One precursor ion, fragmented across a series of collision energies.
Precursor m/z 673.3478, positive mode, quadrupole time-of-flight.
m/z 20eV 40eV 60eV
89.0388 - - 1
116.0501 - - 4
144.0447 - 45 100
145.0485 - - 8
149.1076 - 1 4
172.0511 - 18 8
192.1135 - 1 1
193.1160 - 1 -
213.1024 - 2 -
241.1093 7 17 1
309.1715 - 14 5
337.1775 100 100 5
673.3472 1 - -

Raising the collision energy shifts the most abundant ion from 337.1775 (C18H21N6O+) to 144.0447 (C9H6NO+).
Ion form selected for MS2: [2M+H]+. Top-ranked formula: C18H20N6O. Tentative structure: Cc1n[nH]c(C)c1C1CCCN1C(=O)c1ccc(-n2ccnn2)cc1.
